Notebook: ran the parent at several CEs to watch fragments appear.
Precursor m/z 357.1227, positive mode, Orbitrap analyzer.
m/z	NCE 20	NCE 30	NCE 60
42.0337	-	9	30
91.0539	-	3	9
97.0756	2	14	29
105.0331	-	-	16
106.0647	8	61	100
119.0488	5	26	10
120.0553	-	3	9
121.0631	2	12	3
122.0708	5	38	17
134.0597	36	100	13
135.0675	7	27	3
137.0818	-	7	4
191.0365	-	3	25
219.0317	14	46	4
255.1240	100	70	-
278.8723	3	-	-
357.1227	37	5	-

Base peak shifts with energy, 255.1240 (C14H15N4O+) first, then 106.0647 (C7H8N+) at the top of the ramp.
- Which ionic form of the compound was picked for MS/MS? [M+H]+
- Fragmentation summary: 255.1240 C14H15N4O+, 219.0317 C11H8ClN2O+, 191.0365 C10H8ClN2+, 134.0597 C8H8NO+, 122.0708 C6H8N3+, 121.0631 C6H7N3+, 119.0488 C8H7O+, 106.0647 C7H8N+
- Chemical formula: C17H17ClN6O
- Resolved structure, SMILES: C(c1ccc(C(=O)NN=Cc2cn(C)nc2C)cc1)n1cc(Cl)cn1
